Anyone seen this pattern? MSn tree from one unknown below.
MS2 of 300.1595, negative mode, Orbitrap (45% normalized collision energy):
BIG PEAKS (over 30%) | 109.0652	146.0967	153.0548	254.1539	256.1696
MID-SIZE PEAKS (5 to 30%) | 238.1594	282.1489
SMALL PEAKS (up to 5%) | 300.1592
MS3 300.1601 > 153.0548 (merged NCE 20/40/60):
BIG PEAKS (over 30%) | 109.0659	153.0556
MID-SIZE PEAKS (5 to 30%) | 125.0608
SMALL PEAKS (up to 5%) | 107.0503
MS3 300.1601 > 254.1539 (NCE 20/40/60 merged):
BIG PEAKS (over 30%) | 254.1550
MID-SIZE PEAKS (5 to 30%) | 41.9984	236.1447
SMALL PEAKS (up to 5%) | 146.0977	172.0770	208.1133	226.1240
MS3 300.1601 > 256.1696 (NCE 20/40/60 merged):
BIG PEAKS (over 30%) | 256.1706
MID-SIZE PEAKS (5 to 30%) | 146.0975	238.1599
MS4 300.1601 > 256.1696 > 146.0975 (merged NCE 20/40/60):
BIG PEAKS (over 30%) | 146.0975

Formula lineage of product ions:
C18H22NO3- -(C10H13N)-> C8H9O3-
C18H22NO3- -(CH2O2)-> C17H20NO-
C18H22NO3- -(CO2)-> C17H22NO- -(C7H10O)-> C10H12N-
Question: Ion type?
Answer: [M-H]-
Question: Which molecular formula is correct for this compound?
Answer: C18H23NO3
Question: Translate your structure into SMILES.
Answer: c12cccc(NC(=O)C3CCCCC3C(=O)O)c1CCCC2
